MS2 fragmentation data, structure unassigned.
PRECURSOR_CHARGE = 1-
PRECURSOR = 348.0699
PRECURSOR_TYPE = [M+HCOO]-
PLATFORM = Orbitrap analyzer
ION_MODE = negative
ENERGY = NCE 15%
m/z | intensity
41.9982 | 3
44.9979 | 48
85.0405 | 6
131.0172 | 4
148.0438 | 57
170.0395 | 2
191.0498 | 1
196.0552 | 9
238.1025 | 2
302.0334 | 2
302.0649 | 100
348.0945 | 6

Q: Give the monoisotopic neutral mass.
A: 303.0711
Q: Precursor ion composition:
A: C12H18N3O5S2-
Q: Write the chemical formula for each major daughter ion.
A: 302.0649 C11H16N3O3S2-, 196.0552 C8H10N3OS-, 148.0438 C5H10NO2S-
Q: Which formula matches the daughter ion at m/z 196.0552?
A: C8H10N3OS-
Q: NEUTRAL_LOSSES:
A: CH2O2 (formic acid from the adduct) to 302.0649
Q: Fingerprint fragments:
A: 41.9982 = cyanate
Q: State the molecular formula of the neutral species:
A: C11H17N3O3S2
Q: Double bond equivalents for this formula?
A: 5
Q: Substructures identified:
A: urea, thiazole
Q: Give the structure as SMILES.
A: CC1CS(=O)(=O)CCN1C(=O)NCCc1nccs1
